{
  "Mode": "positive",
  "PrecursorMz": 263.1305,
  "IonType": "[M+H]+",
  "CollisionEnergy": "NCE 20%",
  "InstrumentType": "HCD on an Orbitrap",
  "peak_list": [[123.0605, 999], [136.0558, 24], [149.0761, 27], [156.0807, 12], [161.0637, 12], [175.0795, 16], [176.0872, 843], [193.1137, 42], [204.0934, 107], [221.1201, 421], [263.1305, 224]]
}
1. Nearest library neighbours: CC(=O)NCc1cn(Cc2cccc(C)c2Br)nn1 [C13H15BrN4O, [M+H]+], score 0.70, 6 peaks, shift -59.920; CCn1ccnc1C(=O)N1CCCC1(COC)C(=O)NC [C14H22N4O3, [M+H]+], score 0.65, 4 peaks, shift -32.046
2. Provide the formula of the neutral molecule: C13H15FN4O
3. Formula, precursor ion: C13H16FN4O+
4. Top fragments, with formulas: 221.1201 C11H14FN4+, 204.0934 C11H11FN3+, 123.0605 C8H8F+
5. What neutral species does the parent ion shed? C2H2O (ketene) to 221.1201
6. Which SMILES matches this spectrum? N(Cc1cn(Cc2cc(C)ccc2F)nn1)C(C)=O
